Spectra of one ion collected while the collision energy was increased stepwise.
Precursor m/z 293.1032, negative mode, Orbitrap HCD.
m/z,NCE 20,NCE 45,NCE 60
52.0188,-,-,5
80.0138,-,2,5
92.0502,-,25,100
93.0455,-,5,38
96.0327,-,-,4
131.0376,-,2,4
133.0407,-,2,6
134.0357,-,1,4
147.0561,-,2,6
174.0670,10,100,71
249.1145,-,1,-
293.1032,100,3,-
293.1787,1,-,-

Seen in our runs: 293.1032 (C16H13N4O2-) tops the low-energy scan, 92.0502 (C6H6N-) tops the high-energy scan.
Which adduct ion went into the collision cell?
[M-H]-
Molecular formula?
C16H14N4O2
Which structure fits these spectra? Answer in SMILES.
Cc1[nH]n(-c2ccccn2)c(=O)c1C(=O)Nc1ccccc1
Identify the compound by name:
DMT1 blocker 1
